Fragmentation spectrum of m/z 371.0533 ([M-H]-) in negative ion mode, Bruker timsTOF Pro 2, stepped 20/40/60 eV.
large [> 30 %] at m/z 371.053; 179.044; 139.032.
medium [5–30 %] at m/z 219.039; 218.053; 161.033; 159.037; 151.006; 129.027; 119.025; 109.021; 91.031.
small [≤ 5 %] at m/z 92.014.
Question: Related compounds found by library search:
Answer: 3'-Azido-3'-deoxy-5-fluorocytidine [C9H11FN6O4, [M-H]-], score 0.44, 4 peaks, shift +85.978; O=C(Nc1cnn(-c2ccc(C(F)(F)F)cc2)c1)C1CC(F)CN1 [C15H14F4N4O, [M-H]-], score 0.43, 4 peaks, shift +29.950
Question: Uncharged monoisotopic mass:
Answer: 372.0601
Question: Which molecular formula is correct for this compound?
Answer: C15H12ClF3N4O2
Question: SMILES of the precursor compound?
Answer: OCCc1cn(Cc2nnc(-c3cccc(Cl)c3)o2)nc1C(F)(F)F
